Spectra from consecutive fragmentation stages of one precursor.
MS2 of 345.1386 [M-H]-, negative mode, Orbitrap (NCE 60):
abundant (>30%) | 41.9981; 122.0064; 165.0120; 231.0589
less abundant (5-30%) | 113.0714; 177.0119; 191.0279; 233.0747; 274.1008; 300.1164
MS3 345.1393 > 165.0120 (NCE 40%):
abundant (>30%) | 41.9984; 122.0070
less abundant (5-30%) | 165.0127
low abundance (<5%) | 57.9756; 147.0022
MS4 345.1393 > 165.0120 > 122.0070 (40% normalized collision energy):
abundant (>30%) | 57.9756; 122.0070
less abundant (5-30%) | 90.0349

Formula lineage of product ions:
C17H21N4O2S- -(C10H16N2O)-> C7H5N2OS- -(CHNO)-> C6H4NS-
{"formula": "C17H22N4O2S", "smiles": "NC(=O)C1CCCN1C1CCN(C(=O)c2cc3ccsc3[nH]2)CC1"}
